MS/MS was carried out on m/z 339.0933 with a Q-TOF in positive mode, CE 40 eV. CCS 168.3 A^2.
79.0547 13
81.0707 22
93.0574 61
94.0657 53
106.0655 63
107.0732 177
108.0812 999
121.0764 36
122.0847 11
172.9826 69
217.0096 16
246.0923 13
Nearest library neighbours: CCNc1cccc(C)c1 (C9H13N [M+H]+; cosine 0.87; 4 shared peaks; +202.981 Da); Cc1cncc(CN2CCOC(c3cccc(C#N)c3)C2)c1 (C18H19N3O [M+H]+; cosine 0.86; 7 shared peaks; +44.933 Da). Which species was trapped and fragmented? [M+H]+. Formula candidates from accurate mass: C16H19ClN2O2S (+1.3 ppm), C10H14N10S2 (+4.7 ppm), C12H19ClN2O7 (-6.1 ppm); 101 CHNOPSFCl formulas within 10 ppm. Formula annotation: C16H19ClN2O2S. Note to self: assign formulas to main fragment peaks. 172.9826 C7H6ClOS+; 108.0812 C7H10N+; 107.0732 C7H9N+; 106.0655 C7H8N+; 93.0574 C6H7N+. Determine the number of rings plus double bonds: 8. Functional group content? sulfone, secondary amine, benzene ring, pyridine, aryl chloride. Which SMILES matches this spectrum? CCS(=O)(=O)c1cc(Cl)cc(CNCc2ccc(C)nc2)c1. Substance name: {[3-chloro-5-(ethanesulfonyl)phenyl]methyl}[(6-methylpyridin-3-yl)methyl]amine.
